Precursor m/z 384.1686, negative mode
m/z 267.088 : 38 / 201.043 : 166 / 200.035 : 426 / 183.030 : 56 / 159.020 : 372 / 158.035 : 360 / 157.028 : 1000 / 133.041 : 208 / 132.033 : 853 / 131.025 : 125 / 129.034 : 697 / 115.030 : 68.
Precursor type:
[M-H]-
Neutral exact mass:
385.1750
Identify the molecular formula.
C19H23N5O4
Ion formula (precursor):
C19H22N5O4-
Give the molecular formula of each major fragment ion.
201.043 C9H5N4O2-, 159.020 C8H3N2O2-, 133.041 C7H5N2O-, 131.025 C7H3N2O-, 115.030 C7H3N2-
2D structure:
CC(C)(C)OC(=O)NC1(c2noc(-c3cccc4[nH]c(=O)[nH]c34)n2)CCCC1
Which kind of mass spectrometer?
Bruker timsTOF Pro 2
Collision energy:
60 eV
CCS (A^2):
199.6
